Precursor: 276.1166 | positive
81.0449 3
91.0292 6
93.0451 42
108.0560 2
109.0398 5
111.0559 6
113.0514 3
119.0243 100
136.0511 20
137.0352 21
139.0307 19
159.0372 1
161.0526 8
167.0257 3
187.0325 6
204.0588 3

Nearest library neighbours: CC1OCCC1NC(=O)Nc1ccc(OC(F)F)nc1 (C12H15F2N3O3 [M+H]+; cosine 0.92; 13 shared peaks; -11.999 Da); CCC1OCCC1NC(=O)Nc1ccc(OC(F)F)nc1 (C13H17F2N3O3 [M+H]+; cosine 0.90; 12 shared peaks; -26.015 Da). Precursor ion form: [M+H]+. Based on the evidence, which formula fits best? C11H15F2N3O3. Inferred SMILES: CC(C)(CO)NC(=O)Nc1ccc(OC(F)F)nc1. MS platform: Bruker timsTOF Pro 2. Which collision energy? 40 eV.
